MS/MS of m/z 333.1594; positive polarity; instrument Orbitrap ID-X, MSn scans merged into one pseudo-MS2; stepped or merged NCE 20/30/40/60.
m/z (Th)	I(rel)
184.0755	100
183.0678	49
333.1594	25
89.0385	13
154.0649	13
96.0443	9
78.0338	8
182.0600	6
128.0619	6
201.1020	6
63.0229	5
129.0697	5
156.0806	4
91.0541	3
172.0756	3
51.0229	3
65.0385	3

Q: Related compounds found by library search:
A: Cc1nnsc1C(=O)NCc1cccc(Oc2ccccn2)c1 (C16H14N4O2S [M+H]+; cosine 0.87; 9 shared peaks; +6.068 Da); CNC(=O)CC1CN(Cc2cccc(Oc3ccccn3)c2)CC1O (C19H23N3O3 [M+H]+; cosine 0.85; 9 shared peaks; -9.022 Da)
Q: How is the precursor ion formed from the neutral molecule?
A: [M+H]+
Q: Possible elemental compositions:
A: C13H21F5N2O2 (-0.6 ppm), C21H20N2O2 (-1.1 ppm), C13H22ClFN6O (-1.9 ppm); 25 CHNOPSFCl formulas within 5 ppm
Q: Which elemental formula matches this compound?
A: C21H20N2O2
Q: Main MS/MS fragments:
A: 201.1020 C12H13N2O+; 184.0755 C12H10NO+; 183.0678 C12H9NO+; 182.0600 C12H8NO+; 154.0649 C11H8N+; 96.0443 C5H6NO+; 89.0385 C7H5+; 78.0338 C5H4N+
Q: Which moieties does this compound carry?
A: amide, benzene ring, pyridine
Q: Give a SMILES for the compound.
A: Cc1cccc(CC(=O)NCc2cccc(Oc3ccccn3)c2)c1
Q: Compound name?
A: 2-(3-methylphenyl)-N-{[3-(pyridin-2-yloxy)phenyl]methyl}acetamide
